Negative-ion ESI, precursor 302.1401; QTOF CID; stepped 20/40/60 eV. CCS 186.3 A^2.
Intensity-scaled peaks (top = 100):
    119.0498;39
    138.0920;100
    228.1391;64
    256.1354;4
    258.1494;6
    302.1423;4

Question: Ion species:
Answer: [M-H]-
Question: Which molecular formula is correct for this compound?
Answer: C17H21NO4
Question: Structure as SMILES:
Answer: COc1ccc(CNC(=O)C2C3CCCCC32)cc1C(=O)O
